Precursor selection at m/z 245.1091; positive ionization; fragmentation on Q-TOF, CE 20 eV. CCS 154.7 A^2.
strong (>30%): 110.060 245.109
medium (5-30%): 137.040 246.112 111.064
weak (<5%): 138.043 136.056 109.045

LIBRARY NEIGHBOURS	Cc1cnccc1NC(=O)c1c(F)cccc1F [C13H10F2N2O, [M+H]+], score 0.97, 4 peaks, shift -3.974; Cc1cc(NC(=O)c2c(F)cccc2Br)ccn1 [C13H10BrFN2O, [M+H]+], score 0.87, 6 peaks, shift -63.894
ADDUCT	[M+H]+
FORMULA	C14H13FN2O
PRECURSOR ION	C14H14FN2O+
NAME	2-fluoro-5-methyl-N-(3-methylpyridin-4-yl)benzamide
SMILES	Cc1ccc(F)c(C(=O)Nc2ccncc2C)c1
